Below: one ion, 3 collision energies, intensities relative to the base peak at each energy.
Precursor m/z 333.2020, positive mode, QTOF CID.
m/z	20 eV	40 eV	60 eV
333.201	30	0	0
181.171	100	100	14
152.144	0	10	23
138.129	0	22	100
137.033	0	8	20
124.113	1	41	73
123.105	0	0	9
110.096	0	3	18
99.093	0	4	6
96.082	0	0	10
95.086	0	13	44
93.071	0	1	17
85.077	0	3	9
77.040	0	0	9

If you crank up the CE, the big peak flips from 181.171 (C11H21N2+) to 138.129 (C9H16N+).
adduct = [M+H]+
fragments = 181.171 C11H21N2+; 152.144 C10H18N+; 138.129 C9H16N+; 124.113 C8H14N+; 110.096 C7H12N+; 96.082 C6H10N+; 95.086 C7H11+; 93.071 C7H9+
formula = C14H23F3N6
smiles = CN1CCN(Cc2nnnn2CC(F)(F)F)C2(CCCCC2)C1
